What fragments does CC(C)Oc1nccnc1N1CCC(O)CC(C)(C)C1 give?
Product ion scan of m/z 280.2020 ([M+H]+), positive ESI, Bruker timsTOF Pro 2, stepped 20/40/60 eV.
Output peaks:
69.0449 149
97.0400 250
112.0511 256
124.0510 789
138.0667 348
220.1450 597
238.1556 726
280.2026 999
CCS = 163.8
